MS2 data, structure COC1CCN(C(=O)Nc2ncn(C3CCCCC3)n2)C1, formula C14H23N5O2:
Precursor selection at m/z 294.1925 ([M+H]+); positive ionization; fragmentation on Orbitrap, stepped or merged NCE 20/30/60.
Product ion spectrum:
LARGE [above 30% of base peak]: 102.091 / 294.193 / 70.065
MEDIUM [5-30%]: 212.114 / 111.030 / 55.054 / 193.108 / 100.039 / 128.070
SMALL [below 5%]: 137.107 / 83.085 / 147.080 / 122.084
